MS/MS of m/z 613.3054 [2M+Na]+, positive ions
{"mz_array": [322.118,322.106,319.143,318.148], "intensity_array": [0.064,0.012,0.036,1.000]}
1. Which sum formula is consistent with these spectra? C16H22FNO3
2. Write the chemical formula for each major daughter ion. 318.148 C16H22FNNaO3+
3. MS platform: Bruker timsTOF Pro 2
4. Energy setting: 20 eV
5. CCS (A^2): 239.6
